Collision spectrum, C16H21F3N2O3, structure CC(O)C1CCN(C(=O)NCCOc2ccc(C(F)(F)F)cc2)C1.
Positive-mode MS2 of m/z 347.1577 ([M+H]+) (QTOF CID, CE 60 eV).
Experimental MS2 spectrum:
m/z,Relative intensity
68.0509,10
79.0554,20
81.0713,15
82.0659,11
83.0731,6
96.0812,8
98.0973,100
99.0564,13
116.1084,5
145.0275,10
159.0436,6
185.1284,16
